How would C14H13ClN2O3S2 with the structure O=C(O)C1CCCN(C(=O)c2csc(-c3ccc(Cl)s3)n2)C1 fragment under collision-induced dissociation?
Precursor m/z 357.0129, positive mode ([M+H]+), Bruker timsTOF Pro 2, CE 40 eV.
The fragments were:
155.9675 309
199.9398 148 C7H3ClNS2+
227.9344 999 C8H3ClNOS2+
245.9447 98
